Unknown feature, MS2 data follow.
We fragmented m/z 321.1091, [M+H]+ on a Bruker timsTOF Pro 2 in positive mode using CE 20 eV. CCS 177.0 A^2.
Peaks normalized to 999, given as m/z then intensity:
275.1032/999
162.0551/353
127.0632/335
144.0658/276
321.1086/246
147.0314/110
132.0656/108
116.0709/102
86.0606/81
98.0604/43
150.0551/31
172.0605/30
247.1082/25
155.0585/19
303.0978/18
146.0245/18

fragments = 275.1032 C14H15N2O4+, 162.0551 C9H8NO2+, 147.0314 C8H5NO2+, 144.0658 C6H10NO3+, 132.0656 C5H10NO3+, 127.0632 C6H9NO2+, 116.0709 C5H10NO2+, 86.0606 C4H8NO+
formula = C15H16N2O6
groups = carboxylic acid; amide; methoxy; nitrile; benzene ring; morpholine
smiles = O(CC(=O)N1CCOCC1C(=O)O)c1ccc(C#N)cc1OC
